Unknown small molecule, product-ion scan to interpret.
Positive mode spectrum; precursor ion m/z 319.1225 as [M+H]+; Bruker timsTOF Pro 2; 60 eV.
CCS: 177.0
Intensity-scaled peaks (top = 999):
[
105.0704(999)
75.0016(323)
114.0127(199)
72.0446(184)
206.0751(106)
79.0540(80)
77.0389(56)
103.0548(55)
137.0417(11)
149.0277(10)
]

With [M+H]+ as the ion type, we get M = 319.1225 - 1.0073 = 318.1152.
formula_candidates=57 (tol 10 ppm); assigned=C15H18N4O2S; error=+0.6 ppm; rdbe=9
Fragment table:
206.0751 C10H12N3S+, loss of C5H7NO2
114.0127 C3H4N3S+, loss of C12H15NO2
105.0704 C8H9+, loss of C7H10N4O2S
103.0548 C8H7+, loss of C7H12N4O2S
79.0540 C6H7+, loss of C9H12N4O2S
77.0389 C6H5+, loss of C9H14N4O2S; phenyl
72.0446 C3H6NO+, loss of C12H13N3OS
Output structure CC(=O)NCCC(=O)Nc1nnc(Cc2ccc(C)cc2)s1, formula C15H18N4O2S.
